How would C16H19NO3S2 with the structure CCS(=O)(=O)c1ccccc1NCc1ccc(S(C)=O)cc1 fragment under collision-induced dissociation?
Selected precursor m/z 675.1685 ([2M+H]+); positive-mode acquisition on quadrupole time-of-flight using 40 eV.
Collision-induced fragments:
107.0494 101
153.0373 999
228.0836 149
274.0889 105
338.0885 332
Collision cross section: 237.8
